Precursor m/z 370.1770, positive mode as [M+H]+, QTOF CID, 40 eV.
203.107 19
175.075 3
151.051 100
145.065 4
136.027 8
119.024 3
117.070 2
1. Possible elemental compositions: C20H23N3O4 (+2.3 ppm), C11H28N7O3PS (-4.0 ppm), C14H24N7O3P (+5.1 ppm), C15H29FNO6P (-5.2 ppm); 64 CHNOPSFCl formulas within 10 ppm
2. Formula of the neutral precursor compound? C20H23N3O4
3. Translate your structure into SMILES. COc1ccc(NC(=O)N2CCCC2c2ccc3c(c2)OCCCO3)cn1
